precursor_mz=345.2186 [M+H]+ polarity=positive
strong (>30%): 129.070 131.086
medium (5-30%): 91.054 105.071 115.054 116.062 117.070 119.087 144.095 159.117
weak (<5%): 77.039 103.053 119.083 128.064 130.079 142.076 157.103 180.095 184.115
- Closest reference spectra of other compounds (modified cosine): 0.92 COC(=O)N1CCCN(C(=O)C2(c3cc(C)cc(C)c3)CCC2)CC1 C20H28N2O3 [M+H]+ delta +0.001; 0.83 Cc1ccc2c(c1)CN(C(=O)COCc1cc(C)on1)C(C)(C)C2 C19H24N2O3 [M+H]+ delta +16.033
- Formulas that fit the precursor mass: C14H30F2N2O5 (-2.8 ppm), C20H28N2O3 (+3.9 ppm), C20H28F4 (-4.0 ppm), C14H29N6O2P (+6.9 ppm), C13H25FN8O2 (+8.3 ppm); 27 CHNOPSFCl formulas within 10 ppm
- Molecular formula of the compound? C20H28N2O3
- Which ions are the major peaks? 144.095 C11H12+, 131.086 C10H11+, 129.070 C10H9+, 116.062 C9H8+, 91.054 C7H7+
- Give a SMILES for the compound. Cc1cc(C)cc(C2(C(=O)NCC3(C(N)=O)CCOCC3)CCC2)c1
- Which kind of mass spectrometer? Bruker timsTOF Pro 2
- CE: 60 eV
- CCS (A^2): 184.2
